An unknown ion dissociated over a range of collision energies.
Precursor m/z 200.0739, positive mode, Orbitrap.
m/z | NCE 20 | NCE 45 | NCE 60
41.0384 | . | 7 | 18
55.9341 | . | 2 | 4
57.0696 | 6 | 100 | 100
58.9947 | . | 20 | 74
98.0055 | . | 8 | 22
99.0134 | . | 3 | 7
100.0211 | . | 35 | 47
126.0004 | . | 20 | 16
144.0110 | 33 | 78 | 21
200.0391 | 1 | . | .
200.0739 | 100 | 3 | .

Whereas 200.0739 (C9H14NO2S+) is the most intense fragment under gentle conditions, 57.0696 (C4H9+) prevails under harsh ones.
1. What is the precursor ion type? [M+H]+
2. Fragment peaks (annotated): 144.0110 C5H6NO2S+, 126.0004 C5H4NOS+, 100.0211 C4H6NS+, 98.0055 C4H4NS+, 57.0696 C4H9+, 41.0384 C3H5+
3. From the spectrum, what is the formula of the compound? C9H13NO2S
4. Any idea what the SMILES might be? CC(C)(C)Cc1ncc(C(=O)O)s1
5. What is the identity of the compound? 2-(2,2-dimethylpropyl)-1,3-thiazole-5-carboxylic acid
